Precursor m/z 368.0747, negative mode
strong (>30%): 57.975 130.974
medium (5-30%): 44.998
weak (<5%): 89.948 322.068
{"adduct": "[M+HCOO]-", "formula": "C14H17N3O2S2", "fragments": "130.974 C3H3N2S2-", "smiles": "CCOc1ccc(NC(=O)CCSc2nnc(C)s2)cc1", "name": "N-(4-ethoxyphenyl)-3-[(5-methyl-1,3,4-thiadiazol-2-yl)sulfanyl]propanamide", "instrument": "Orbitrap ID-X, MSn scans merged into one pseudo-MS2", "collision_energy": "stepped or merged NCE 15/20/40/60"}
